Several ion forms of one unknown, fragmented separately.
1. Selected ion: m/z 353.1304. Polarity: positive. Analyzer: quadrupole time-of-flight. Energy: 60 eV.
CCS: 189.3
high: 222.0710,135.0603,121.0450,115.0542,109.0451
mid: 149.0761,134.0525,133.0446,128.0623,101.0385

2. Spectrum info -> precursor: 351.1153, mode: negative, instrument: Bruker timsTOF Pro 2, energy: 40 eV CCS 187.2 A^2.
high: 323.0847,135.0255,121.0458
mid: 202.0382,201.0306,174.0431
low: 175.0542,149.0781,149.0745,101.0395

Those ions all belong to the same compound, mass 352.1231 from 353.1304 as [M+H]+, 352.1226 from 351.1153 as [M-H]-.
Q: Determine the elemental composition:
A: C20H17FN2O3
Q: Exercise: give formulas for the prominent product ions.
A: from the [M+H]+ precursor, 222.0710 C15H9FN+, 135.0603 C9H8F+, 121.0450 C8H6F+, 115.0542 C9H7+, 109.0451 C7H6F+
Q: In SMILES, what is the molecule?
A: CN1C(=O)c2ccc(NC(=O)C3(c4cccc(F)c4)CCC3)cc2C1=O
